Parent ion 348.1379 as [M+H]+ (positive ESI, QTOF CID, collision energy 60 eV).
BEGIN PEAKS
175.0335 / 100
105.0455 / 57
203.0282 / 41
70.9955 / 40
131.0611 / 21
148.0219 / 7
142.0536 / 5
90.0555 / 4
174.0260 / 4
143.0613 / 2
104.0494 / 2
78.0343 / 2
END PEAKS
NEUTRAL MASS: 347.1304
FORMULA: C17H21N3O3S
RDBE: 9
SMILES: CCC(C)N(CC(=O)OC)C(=O)Cc1csc(-c2cccnc2)n1
